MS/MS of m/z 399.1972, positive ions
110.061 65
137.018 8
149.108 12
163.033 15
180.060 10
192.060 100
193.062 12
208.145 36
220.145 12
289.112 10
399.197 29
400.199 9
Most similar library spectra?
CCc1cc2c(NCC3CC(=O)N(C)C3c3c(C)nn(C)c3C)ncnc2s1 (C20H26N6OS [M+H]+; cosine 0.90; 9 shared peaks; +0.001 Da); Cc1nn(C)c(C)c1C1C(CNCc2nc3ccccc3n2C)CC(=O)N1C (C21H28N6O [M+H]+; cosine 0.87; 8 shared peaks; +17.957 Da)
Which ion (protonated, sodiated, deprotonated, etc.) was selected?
[M+H]+
Calc. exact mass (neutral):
398.1889
Determine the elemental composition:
C20H26N6OS
For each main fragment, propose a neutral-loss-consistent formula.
220.145 C12H18N3O+; 208.145 C11H18N3O+; 192.060 C9H10N3S+; 163.033 C8H7N2S+; 110.061 C6H8NO+
Structure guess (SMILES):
CCc1nc(NCC2CC(=O)N(C)C2c2c(C)nn(C)c2C)c2ccsc2n1
Which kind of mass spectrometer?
Bruker timsTOF Pro 2
Collision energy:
20/40/60 eV combined
CCS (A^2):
199.1
